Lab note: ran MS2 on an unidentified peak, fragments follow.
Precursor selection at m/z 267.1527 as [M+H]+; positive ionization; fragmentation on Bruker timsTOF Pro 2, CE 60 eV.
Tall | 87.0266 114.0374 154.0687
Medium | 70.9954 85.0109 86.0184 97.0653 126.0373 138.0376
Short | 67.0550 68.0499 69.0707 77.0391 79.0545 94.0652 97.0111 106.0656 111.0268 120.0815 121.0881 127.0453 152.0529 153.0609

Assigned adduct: [M+H]+. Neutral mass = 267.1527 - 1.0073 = 266.1454 Da.
Entry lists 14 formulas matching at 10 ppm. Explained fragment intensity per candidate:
C14H22N2OS +0.5 ppm, 98%
C11H23FN2O2S -3.8 ppm, 52%
C12H27O2PS -5.7 ppm, 37%
C7H19FN8S +6.3 ppm, 90%
Assigned: C14H22N2OS; ppm error +0.5; rings + double bonds 5.
Here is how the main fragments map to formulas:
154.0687 C8H12NS+, loss of C6H11NO
138.0376 C7H8NS+, loss of C7H15NO
114.0374 C5H8NS+, loss of C9H15NO
97.0653 C6H9O+, loss of C8H14N2S
94.0652 C6H8N+, loss of C8H15NOS
The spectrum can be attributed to (1S)-N-[2-(4,5-dimethyl-1,3-thiazol-2-yl)propan-2-yl]-2,2-dimethylcyclopropane-1-carboxamide, C14H22N2OS, Cc1nc(C(C)(C)NC(=O)C2CC2(C)C)sc1C.
